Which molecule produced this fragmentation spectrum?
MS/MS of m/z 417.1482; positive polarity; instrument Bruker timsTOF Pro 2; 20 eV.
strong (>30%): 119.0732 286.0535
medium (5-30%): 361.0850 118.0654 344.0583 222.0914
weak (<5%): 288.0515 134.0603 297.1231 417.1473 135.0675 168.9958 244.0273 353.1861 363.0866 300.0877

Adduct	[M+H]+
Fragments	361.0850 C17H17N2O5S+, 344.0583 C17H14NO5S+, 286.0535 C15H12NO3S+, 134.0603 C8H8NO+, 119.0732 C8H9N+, 118.0654 C8H8N+
Neutral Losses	C4H8 (butene) to 361.0850
Formula	C21H24N2O5S
Groups	ester; amide; aniline nitrogen; sulfonamide; benzene ring
Smiles	CC(C)(C)NC(=O)COC(=O)c1cccc(S(=O)(=O)N2CCc3ccccc32)c1
